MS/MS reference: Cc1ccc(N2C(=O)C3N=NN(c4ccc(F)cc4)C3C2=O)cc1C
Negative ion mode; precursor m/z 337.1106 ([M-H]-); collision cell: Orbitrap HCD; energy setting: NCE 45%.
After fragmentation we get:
S, over 30%: 41.9980	134.0406
M, 5 to 30%: 185.0706	228.0465	144.0814	267.1089
